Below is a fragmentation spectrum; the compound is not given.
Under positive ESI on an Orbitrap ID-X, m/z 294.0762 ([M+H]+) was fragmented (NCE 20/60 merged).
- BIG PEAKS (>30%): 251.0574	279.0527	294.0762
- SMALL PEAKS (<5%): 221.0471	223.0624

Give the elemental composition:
C17H11NO4
Proposed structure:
COc1cccc2c1cc1c3c(cc4c(c32)OCO4)C(=O)N1
Which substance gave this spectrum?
Aristololactam
Primary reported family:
Aristolochiaceae
